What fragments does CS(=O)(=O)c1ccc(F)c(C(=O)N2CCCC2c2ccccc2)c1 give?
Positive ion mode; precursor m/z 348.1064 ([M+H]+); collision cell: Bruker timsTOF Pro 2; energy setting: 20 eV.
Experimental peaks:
348.1072 100 C18H19FNO3S+
270.0601 12 C12H13FNO3S+
230.0284 9 C9H9FNO3S+
218.0297 8 C8H9FNO3S+
201.0027 41 C8H6FO3S+
131.0865 41
91.0550 2
CCS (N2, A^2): 181.3
